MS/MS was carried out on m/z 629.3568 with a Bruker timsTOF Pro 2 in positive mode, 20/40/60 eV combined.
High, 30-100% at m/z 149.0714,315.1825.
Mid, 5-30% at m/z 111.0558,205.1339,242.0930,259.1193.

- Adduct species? [2M+H]+
- Predicted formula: C17H22N4O2
- Assigned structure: CC(C)(C)NC(=O)c1ccc(NCc2nnc(C3CC3)o2)cc1
